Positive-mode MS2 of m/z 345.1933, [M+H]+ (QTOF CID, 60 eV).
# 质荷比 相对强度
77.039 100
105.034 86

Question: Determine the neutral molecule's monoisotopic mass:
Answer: 344.1848
Question: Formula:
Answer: C18H24N4O3
Question: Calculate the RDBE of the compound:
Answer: 9
Question: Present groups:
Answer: amide, benzene ring
Question: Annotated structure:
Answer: CC(=O)NC(C)(C)c1noc(C(NC(=O)c2ccccc2)C(C)C)n1
Question: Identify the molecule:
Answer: N-{1-[3-(2-acetamidopropan-2-yl)-1,2,4-oxadiazol-5-yl]-2-methylpropyl}benzamide
